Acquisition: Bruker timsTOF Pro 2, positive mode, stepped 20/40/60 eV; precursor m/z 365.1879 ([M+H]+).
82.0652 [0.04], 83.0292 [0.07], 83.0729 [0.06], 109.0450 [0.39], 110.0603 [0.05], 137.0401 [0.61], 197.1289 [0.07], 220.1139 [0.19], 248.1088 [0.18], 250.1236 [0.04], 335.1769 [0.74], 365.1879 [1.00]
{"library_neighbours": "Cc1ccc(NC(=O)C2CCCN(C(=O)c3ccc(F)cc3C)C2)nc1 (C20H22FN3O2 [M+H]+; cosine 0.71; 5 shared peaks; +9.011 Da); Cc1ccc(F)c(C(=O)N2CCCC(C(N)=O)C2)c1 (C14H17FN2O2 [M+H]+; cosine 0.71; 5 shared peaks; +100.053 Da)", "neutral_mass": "364.1798", "formula": "C19H25FN2O4", "precursor_ion": "C19H26FN2O4+", "fragments": "335.1769 C18H24FN2O3+, 248.1088 C14H15FNO2+, 220.1139 C13H15FNO+, 197.1289 C10H17N2O2+, 137.0401 C8H6FO+, 109.0450 C7H6F+, 83.0729 C5H9N+, 83.0292 C5H4F+", "neutral_losses": "CH2O (formaldehyde) to 335.1769", "diagnostic_ions": "109.0450 = fluorobenzyl", "smiles": "O=C(C1CCN(Cc2cc(F)cc3c2OCOC3)CC1)N1CCOCC1"}
